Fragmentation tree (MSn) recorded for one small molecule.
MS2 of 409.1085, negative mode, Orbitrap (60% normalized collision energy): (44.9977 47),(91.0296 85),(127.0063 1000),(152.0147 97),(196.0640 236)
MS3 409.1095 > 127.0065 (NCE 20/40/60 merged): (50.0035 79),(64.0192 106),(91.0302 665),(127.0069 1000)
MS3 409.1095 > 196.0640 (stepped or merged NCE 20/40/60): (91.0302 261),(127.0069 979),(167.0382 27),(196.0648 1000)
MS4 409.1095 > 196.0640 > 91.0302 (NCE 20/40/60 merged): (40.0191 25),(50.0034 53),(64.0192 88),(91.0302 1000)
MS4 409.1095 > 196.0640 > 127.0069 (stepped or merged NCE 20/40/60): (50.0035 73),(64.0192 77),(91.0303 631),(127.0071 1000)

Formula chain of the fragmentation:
C18H19ClFN4O4- -(C13H15FN2O4)-> C5H4ClN2-
C18H19ClFN4O4- -(C9H8FNO4)-> C9H11ClN3- -(C4H8ClN)-> C5H3N2-
C18H19ClFN4O4- -(C9H8FNO4)-> C9H11ClN3- -(C4H7N)-> C5H4ClN2-
Adduct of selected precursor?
[M+HCOO]-
What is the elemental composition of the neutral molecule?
C17H18ClFN4O2
Putative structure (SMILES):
COc1ccc(NC(=O)N2CCN(c3ccncc3Cl)CC2)cc1F
